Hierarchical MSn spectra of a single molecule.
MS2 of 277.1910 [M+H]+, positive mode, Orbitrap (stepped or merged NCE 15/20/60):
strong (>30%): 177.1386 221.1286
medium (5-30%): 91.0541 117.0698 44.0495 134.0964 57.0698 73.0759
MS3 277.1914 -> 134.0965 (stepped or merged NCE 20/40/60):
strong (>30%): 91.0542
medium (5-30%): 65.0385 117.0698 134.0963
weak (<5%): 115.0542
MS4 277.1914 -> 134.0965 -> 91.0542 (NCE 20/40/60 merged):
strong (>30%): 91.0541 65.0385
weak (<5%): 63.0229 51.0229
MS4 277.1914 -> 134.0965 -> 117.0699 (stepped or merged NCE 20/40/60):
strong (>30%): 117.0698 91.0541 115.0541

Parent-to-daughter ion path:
C16H25N2O2+ -(C7H13NO2)-> C9H12N+ -(C2H5N)-> C7H7+
C16H25N2O2+ -(C7H13NO2)-> C9H12N+ -(H3N)-> C9H9+
Formula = C16H24N2O2
Smiles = CC(C)(C)OC(=O)N1CCNCC1Cc1ccccc1
Name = (S)-1-Boc-2-benzylpiperazine
